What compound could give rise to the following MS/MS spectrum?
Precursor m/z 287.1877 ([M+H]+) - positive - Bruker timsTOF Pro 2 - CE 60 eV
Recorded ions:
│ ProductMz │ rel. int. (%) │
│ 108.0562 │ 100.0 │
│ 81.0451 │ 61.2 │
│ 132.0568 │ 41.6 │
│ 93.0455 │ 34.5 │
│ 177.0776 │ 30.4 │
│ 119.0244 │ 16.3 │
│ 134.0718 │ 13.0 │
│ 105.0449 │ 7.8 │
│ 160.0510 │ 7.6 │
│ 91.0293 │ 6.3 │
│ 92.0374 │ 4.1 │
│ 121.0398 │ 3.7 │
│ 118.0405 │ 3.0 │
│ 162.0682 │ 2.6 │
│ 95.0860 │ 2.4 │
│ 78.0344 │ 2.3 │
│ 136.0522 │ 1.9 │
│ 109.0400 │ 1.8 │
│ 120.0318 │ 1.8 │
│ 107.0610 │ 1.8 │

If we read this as [M+H]+, the neutral should be 287.1877 - 1.0073 = 286.1804 Da.
Within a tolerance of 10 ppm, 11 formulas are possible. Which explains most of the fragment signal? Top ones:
C13H23FN4O2 -0.3 ppm, 74%
C16H22N4O +3.7 ppm, 99%
C13H26N4OS -8.1 ppm, 60%
C9H19FN10 +9.1 ppm, 68%
C16H22N4O is favoured by the fragmentation data (+3.7 ppm; RDBE 8).
Observed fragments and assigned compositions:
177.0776 C8H9N4O+, loss of C8H14
160.0510 C8H6N3O+, loss of C8H17N
134.0718 C7H8N3+, loss of C9H15NO
132.0568 C7H6N3+, loss of C9H17NO
Output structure Cc1nnc2ccc(C(=O)NC3C(C)CCCC3C)cn12, formula C16H22N4O.
